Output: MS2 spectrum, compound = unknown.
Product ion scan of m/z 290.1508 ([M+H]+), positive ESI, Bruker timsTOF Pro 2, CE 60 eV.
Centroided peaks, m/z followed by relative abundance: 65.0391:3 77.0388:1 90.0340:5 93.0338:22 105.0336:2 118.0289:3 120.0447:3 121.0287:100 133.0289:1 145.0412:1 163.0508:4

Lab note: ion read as [M+H]+, so M = 290.1508 - 1.0073 = 289.1435 Da.
Mass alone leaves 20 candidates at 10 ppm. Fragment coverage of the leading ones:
C8H19N9OS +0.7 ppm, 97%
C15H19N3O3 +3.1 ppm, 100%
C9H20N7O2P +6.6 ppm, 95%
Since C15H19N3O3 explains more fragment intensity than any rival, it was chosen (+3.1 ppm, RDBE 8).
Interpretation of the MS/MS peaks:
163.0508 C8H7N2O2+, loss of C7H13NO
118.0289 C7H4NO+, loss of C8H16N2O2
93.0338 C6H5O+, loss of C9H15N3O2
65.0391 C5H5+, loss of C10H15N3O3
The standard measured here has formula C15H19N3O3 and structure CCC(CC)NC(=O)COc1ccc(-c2nnco2)cc1.
